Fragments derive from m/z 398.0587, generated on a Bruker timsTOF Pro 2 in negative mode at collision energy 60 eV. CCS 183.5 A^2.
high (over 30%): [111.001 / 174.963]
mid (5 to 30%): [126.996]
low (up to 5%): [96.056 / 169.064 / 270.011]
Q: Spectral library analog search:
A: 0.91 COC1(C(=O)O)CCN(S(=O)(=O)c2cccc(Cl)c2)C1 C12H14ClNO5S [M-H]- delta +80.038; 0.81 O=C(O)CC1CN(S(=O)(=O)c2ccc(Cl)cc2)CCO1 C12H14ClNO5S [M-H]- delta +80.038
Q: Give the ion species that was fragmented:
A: [M-H]-
Q: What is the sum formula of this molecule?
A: C16H18ClN3O5S
Q: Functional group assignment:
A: carboxylic acid, sulfonamide, benzene ring, pyrazole, aryl chloride
Q: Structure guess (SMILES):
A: O=S(=O)(Nc1cnn(C2CCOCC2)c1C)c1ccc(C(=O)O)cc1Cl
Q: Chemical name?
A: 3-chloro-4-{[5-methyl-1-(oxan-4-yl)-1H-pyrazol-4-yl]sulfamoyl}benzoic acid
